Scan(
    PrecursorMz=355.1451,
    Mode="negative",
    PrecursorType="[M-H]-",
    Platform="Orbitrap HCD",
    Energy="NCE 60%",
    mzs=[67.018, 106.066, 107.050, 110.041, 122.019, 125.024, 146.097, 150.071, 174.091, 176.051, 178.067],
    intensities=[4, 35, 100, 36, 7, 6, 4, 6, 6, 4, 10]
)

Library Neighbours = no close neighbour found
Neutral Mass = 356.1536
Candidate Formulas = C13H18F2N8O2 (+0.8 ppm), C10H22ClF5N6 (+2.6 ppm), C13H29N2O5PS (-3.1 ppm), C20H21FN2O3 (-3.5 ppm), C12H23ClF2N6O2 (-4.3 ppm); 35 CHNOPSFCl formulas within 5 ppm
Formula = C20H21FN2O3
Smiles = Cc1ccc(OCC(=O)NCC2CC(=O)N(c3ccc(F)cc3)C2)cc1
